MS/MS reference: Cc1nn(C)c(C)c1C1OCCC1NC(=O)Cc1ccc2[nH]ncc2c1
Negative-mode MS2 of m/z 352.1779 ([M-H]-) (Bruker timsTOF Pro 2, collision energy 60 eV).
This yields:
strong (30-100%):
130.053 [C8H6N2-],131.061 [C8H7N2-]
medium (5-30%):
104.050 [C7H6N-]
CCS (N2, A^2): 193.2
